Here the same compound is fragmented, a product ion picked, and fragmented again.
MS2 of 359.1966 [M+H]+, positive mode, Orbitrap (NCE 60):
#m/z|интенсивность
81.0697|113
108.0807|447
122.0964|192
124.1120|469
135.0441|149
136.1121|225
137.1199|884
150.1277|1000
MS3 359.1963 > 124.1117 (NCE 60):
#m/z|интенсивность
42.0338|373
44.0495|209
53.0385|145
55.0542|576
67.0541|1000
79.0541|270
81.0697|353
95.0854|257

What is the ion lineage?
C20H27N2O4+ -(C12H13NO4)-> C8H14N+
{"formula": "C20H26N2O4", "smiles": "c1cc2c(cc1OC(C)C(=O)N1CC(N3CC4CCCC4C3)C1)OCO2"}
